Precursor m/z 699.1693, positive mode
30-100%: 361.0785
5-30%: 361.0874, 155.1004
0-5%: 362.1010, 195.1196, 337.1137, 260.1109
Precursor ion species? [2M+Na]+. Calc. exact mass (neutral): 338.0903. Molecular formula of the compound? C18H14N2O5. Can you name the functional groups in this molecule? amide; methoxy; benzene ring. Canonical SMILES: COc1ccccc1-c1cc(C(=O)Nc2ccc3c(c2)OCO3)no1. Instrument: Bruker timsTOF Pro 2. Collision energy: 40 eV. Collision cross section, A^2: 272.1.
